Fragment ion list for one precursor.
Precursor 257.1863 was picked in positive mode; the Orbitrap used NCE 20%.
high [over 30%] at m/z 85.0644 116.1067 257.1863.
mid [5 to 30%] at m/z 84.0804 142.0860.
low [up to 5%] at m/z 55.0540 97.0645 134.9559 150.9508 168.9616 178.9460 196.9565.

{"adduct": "[M+H]+", "formula": "C13H24N2O3", "groups": "methoxy, urea", "smiles": "C1C(OC)CC1N(C)C(=O)NCC1CCCOC1"}
